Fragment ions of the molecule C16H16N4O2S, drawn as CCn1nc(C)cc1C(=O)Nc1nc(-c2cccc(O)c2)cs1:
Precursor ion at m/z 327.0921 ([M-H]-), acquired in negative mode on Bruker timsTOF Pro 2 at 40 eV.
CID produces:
+++ (30-100%): 177.078. ++ (5-30%): 217.009 [C10H5N2O2S-] 81.046 [C4H5N2-] 149.047 149.007 190.020 [C9H6N2OS-] 327.092 [C16H15N4O2S-] 164.018 189.997 191.028 [C9H7N2OS-] 189.013 [C9H5N2OS-]. + (0-5%): 299.061 [C14H11N4O2S-].
CCS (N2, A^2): 183.5
